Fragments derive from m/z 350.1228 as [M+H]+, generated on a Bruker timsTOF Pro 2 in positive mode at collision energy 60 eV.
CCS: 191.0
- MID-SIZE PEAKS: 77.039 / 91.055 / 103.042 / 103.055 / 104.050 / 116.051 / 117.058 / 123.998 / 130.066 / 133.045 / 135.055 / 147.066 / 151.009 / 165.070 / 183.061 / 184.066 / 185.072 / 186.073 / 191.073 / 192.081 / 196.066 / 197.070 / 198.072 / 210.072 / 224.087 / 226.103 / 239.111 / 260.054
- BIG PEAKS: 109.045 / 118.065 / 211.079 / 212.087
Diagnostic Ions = 109.045 = fluorobenzyl; 91.055 = benzyl/tropylium; 77.039 = phenyl
Formula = C18H20FNO3S
Groups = sulfone; aniline nitrogen; benzene ring; morpholine; aryl fluoride
Smiles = CCS(=O)(=O)c1ccc(N2CCOC(c3cccc(F)c3)C2)cc1
Name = 4-[4-(ethanesulfonyl)phenyl]-2-(3-fluorophenyl)morpholine
